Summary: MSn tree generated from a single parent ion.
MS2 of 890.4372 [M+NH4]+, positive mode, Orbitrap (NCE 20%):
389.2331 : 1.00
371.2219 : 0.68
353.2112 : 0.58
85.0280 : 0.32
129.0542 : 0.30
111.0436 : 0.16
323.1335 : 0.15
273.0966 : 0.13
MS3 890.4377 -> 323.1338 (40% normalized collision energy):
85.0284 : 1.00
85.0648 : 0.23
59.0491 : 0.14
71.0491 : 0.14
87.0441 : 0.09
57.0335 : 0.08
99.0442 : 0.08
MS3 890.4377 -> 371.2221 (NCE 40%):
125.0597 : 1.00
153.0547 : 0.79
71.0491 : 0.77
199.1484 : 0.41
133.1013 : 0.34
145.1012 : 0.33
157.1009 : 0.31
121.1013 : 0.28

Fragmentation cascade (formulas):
C42H68NO19+ -(C19H37NO15)-> C23H31O4+
{"formula": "C42H64O19", "smiles": "COC1C(O)C(OC2CCC3(C=O)C(CCC4C3CCC3(C)C(C5=CC(=O)OC5)CCC43O)C2)OC(C)C1OC1OC(COC2OC(CO)C(O)C(O)C2O)C(O)C(O)C1O", "name": "Thevetin A"}
